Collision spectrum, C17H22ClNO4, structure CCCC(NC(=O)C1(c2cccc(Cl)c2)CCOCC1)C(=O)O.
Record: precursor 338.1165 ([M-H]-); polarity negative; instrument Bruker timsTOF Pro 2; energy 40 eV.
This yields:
68.051		14 "C4H6N-"
99.045		38 "C5H7O2-"
142.051		100 "C6H8NO3-"
159.082		33 "C11H11O-"
182.119		11 "C10H16NO2-"
195.059		88 "C11H12ClO-"
294.127		20 "C16H21ClNO2-"
338.116		42 "C17H21ClNO4-"
